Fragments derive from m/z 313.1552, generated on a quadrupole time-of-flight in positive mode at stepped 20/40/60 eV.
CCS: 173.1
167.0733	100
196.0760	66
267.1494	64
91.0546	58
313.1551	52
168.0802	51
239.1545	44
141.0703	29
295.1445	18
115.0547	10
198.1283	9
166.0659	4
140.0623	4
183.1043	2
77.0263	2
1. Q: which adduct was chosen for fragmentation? [M+H]+
2. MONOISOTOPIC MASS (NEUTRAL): 312.1474
3. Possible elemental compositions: C18H20N2O3 (+1.7 ppm), C16H17FN6 (-6.2 ppm), C13H26FO5P (-7.3 ppm), C12H25ClN2O5 (+8.7 ppm); 37 CHNOPSFCl formulas within 10 ppm
4. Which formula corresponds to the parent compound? C18H20N2O3
5. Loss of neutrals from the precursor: H2O (water) to 295.1445; CH2O2 (formic acid (or H2O + CO)) to 267.1494
6. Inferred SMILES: CCC(Cc1ccccc1)N(C)C(=O)c1ccnc(C(=O)O)c1
